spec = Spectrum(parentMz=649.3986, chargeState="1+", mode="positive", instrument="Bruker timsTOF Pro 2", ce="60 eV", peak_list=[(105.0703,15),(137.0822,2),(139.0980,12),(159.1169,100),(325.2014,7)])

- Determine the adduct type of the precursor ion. [2M+H]+
- Candidate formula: C19H24N4O
- Detected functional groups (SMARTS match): amide; benzene ring; pyrrolidine
- Inferred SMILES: Cc1cccc(C2(C(=O)N3CCC(c4nnc[nH]4)C3)CCCC2)c1
